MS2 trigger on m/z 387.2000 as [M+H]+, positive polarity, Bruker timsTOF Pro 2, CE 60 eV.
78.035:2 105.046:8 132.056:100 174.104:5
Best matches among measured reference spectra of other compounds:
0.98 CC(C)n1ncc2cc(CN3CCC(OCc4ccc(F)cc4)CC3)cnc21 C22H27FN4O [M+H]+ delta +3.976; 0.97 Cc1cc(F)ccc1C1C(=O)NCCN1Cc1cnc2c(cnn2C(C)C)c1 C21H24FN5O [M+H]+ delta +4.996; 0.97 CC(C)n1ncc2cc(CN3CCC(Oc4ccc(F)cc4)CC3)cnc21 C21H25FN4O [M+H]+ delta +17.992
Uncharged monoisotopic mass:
386.1918
Formula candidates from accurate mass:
C21H24F2N4O (+2.3 ppm), C20H34O3S2 (-5.7 ppm), C15H29ClF2N4O3 (+8.0 ppm); 80 CHNOPSFCl formulas within 10 ppm
Formula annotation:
C21H24F2N4O
Product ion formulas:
132.056 C7H6N3+
Name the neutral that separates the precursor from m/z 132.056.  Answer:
C14H19F2NO
Structure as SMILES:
CC(C)n1ncc2cc(CN3CCC(Oc4ccc(F)cc4F)CC3)cnc21
